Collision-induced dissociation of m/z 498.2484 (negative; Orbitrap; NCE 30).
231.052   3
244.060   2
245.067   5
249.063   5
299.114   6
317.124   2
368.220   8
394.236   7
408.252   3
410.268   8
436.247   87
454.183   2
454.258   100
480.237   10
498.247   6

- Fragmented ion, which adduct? [M-H]-
- What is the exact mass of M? 499.2570
- Possible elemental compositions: C21H39F6NO3S (+0.4 ppm), C23H39FN5O2PS (+2.1 ppm), C28H37NO7 (-2.7 ppm); 81 CHNOPSFCl formulas within 5 ppm
- Neutral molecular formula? C28H37NO7
- Any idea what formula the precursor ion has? C28H36NO7-
- What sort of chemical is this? Organic acids and derivatives > Carboxylic acids and derivatives > Amino acids, peptides, and analogues
- What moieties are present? carboxylic acid; lactam; phenol; benzene ring; prenyl
- What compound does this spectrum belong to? 2-[5,7-dihydroxy-3-oxo-6-[(2E,6E)-3,7,11-trimethyldodeca-2,6,10-trienyl]-1H-isoindol-2-yl]pentanedioic acid
- Best-matching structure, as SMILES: CC(C)=CCCC(C)=CCCC(C)=CCc1c(O)cc2c(c1O)CN(C(CCC(=O)O)C(=O)O)C2=O
